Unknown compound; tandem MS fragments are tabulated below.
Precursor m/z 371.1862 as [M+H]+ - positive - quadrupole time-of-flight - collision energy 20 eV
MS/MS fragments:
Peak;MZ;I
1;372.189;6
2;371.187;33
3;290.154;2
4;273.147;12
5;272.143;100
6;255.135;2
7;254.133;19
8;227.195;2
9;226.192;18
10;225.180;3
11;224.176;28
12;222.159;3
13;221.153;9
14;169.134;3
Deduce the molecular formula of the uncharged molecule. C15H26N6O3S
Substructures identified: amide; tertiary amine; sulfonamide; piperazine
Proposed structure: Cn1nncc1S(=O)(=O)N1CCN(CC(=O)N2CCCCCC2)CC1
